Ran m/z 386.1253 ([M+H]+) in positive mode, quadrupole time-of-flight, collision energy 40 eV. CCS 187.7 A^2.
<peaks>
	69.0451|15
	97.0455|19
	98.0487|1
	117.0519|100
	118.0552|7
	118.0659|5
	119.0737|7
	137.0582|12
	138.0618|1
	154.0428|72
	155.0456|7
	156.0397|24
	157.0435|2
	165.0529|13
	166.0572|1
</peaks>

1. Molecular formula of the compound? C18H19ClF3N3O
2. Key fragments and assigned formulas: 165.0529 C7H8F3O+, 117.0519 C6H7F2+, 69.0451 C3H5N2+
3. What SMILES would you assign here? O=C(NCC(c1ccc(Cl)cc1)n1ccnc1)C1CCCC1C(F)(F)F
